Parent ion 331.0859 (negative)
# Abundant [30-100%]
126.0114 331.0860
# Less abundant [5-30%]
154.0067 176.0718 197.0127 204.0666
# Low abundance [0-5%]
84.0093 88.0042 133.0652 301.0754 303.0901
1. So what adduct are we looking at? [M-H]-
2. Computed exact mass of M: 332.0928
3. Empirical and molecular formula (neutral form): C17H17ClN2O3
4. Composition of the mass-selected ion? C17H16ClN2O3-
5. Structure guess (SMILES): O=C(Nc1cccc(Cl)c1)C(=O)NC(CO)Cc1ccccc1
6. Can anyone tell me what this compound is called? N'-(3-chlorophenyl)-N-[(2R)-1-hydroxy-3-phenylpropan-2-yl]ethanediamide
7. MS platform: Bruker timsTOF Pro 2
8. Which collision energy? stepped 20/40/60 eV
9. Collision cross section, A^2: 181.3
